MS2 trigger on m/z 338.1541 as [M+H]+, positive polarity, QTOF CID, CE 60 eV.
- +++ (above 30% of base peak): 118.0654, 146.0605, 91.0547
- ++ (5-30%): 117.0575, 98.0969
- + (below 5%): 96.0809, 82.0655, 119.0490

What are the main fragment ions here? 146.0605 C9H8NO+; 118.0654 C8H8N+; 117.0575 C8H7N+; 98.0969 C6H12N+; 91.0547 C7H7+. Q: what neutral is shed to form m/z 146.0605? C7H16N2O2S. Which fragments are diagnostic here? 91.0547 = benzyl/tropylium. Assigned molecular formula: C16H23N3O3S. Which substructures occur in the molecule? lactam; primary amine; sulfonamide; benzene ring; piperidine. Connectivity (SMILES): CC1CCCN(S(=O)(=O)c2ccc3c(c2)C(=O)NCC3)C1CN. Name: 7-{[2-(aminomethyl)-3-methylpiperidin-1-yl]sulfonyl}-1,2,3,4-tetrahydroisoquinolin-1-one.
